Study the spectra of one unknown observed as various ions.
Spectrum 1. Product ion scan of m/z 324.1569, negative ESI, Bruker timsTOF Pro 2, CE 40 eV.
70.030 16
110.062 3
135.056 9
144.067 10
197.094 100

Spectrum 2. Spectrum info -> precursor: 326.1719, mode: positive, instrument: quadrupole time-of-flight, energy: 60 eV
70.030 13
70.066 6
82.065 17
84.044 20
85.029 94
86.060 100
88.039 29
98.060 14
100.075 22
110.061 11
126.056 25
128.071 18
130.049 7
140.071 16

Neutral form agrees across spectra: 325.1642 from 324.1569 as [M-H]-, 325.1646 from 326.1719 as [M+H]+.
Molecular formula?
C15H23N3O5
Assigned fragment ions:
from the [M-H]- precursor, 144.067 C6H10NO3-; 135.056 C7H7N2O-; 110.062 C6H8NO-; 70.030 C3H4NO-
Please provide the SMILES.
CC(C)(C)c1noc(CCC(=O)N2CCOC(CC(=O)O)C2)n1
